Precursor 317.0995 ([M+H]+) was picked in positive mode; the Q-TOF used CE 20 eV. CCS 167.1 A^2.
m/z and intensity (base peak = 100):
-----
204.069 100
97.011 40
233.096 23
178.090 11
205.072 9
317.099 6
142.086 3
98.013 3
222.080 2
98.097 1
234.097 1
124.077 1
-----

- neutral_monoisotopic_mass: 316.0915
- Which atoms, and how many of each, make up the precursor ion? C13H21N2O3S2+
- Peak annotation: 233.096 C9H17N2O3S+; 204.069 C8H14NO3S+; 97.011 C5H5S+
- Fragment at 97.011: C5H5S+
- Neutral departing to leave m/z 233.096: C4H4S
- So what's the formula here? C13H20N2O3S2
- Index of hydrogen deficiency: 5
- Functional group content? urea; thiophene
- Report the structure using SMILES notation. CS(=O)(=O)C1CCCN(C(=O)NCc2cccs2)CC1
- Substance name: 4-methanesulfonyl-N-[(thiophen-2-yl)methyl]azepane-1-carboxamide
